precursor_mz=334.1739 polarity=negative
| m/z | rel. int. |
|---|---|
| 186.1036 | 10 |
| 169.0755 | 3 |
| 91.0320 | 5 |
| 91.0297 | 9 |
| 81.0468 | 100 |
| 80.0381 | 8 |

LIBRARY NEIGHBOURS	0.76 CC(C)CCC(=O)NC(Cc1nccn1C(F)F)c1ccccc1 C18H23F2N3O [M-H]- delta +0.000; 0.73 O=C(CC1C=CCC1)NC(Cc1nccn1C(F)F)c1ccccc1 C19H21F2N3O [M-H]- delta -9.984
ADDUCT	[M-H]-
NEUTRAL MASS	335.1809
FORMULA	C18H23F2N3O
SMILES	CC(C)(C)CC(=O)NC(Cc1nccn1C(F)F)c1ccccc1
INSTRUMENT	Bruker timsTOF Pro 2
COLLISION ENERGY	60 eV
CCS	179.8
